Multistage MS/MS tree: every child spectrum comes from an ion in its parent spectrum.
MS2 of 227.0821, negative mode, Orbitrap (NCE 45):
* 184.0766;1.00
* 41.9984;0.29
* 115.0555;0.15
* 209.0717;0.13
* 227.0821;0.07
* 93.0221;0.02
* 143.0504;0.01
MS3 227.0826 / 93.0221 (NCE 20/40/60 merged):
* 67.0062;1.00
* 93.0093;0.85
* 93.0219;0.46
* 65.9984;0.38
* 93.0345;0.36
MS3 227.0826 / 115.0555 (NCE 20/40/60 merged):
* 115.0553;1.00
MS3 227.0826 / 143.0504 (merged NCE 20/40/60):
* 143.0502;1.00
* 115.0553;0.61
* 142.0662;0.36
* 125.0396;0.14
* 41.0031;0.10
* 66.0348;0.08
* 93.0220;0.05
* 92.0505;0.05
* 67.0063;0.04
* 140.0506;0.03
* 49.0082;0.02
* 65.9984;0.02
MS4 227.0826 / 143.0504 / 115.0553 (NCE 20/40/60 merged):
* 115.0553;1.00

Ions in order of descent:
C13H11N2O2-, minus C8H8NO gives C5H3NO-
{"adduct": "[M-H]-", "formula": "C13H12N2O2", "smiles": "c1(Cc2ccccc2)cc(=O)c(C(N)=O)c[nH]1", "name": "Aspernigrin A", "reported_from": "Aspergillus niger"}
